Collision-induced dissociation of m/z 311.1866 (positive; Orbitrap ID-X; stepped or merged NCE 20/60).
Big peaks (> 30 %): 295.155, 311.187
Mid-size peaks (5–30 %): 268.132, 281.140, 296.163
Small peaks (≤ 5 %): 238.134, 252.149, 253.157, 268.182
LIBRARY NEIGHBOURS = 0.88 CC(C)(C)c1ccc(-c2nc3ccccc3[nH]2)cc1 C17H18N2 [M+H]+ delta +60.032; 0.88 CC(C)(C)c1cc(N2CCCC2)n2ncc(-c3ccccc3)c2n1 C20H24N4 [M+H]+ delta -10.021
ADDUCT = [M+H]+
CANDIDATE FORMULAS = C18H22N4O (-0.1 ppm), C10H24ClFN8 (-1.0 ppm), C10H26N6O3S (+2.0 ppm), C17H26O5 (+4.2 ppm); 12 CHNOPSFCl formulas within 5 ppm
FORMULA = C18H22N4O
SMILES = CC(C)(C)c1cc(Nc2ccc(C(N)=O)cc2)nc(C2CC2)n1
NAME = 4-[(6-tert-butyl-2-cyclopropylpyrimidin-4-yl)amino]benzamide
